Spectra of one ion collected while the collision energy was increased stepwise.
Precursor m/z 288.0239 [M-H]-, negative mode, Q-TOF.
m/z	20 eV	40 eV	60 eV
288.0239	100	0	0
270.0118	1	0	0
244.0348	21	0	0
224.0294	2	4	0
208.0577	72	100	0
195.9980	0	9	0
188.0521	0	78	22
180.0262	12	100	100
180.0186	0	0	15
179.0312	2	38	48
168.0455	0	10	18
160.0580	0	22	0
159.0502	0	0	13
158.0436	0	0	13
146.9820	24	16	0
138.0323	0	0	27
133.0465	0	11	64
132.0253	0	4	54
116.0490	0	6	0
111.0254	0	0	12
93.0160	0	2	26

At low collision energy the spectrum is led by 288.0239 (C12H9ClF2NO3-); at high energy, 180.0262 (C9H4F2NO-) takes over.
- Exercise: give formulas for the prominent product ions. 244.0348 C11H9ClF2NO-; 208.0577 C11H8F2NO-; 188.0521 C11H7FNO-; 180.0262 C9H4F2NO-; 179.0312 C10H5F2O-; 146.9820 C6H2ClF2-
- Give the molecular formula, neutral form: C12H10ClF2NO3
- Connectivity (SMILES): O=C(O)C1CCCN1C(=O)c1cc(F)c(F)cc1Cl
